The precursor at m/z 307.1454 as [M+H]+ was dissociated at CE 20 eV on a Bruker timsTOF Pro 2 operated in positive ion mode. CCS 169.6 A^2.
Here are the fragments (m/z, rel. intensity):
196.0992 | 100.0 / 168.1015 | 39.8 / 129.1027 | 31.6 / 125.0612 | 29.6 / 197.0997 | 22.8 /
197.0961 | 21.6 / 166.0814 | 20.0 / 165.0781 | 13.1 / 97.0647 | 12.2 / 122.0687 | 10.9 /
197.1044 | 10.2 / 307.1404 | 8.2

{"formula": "C16H19FN2O3", "smiles": "CN(CC(=O)Nc1cccc(F)c1)C(=O)C1CC2CCC1O2"}
